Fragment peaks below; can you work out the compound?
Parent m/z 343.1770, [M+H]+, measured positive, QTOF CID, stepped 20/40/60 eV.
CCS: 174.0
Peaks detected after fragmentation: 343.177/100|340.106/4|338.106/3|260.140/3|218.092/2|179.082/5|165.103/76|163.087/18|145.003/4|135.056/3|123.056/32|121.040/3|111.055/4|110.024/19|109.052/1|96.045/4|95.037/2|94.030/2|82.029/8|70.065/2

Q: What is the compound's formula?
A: C18H22N4O3
Q: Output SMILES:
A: Cc1cc(C(=O)N2CCC(Oc3cccnc3N3CCCC3)C2)no1
Q: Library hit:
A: 3-{[1-(5-methyl-1,2-oxazole-3-carbonyl)pyrrolidin-3-yl]oxy}-2-(pyrrolidin-1-yl)pyridine
